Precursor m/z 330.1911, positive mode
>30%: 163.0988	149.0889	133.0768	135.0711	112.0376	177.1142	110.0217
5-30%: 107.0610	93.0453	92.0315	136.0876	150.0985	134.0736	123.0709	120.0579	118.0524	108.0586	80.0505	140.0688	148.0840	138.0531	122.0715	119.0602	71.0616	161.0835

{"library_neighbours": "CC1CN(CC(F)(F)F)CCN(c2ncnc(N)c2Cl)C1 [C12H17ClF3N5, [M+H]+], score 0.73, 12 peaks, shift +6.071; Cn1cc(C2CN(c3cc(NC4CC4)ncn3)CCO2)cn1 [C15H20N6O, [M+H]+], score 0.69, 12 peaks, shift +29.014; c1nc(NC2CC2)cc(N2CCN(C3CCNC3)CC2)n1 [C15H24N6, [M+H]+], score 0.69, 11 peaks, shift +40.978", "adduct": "[M+H]+", "formula": "C15H22F3N5", "smiles": "CC1CN(CC(F)(F)F)CCN(c2cc(NC3CC3)ncn2)C1", "instrument": "Bruker timsTOF Pro 2", "collision_energy": "60 eV"}
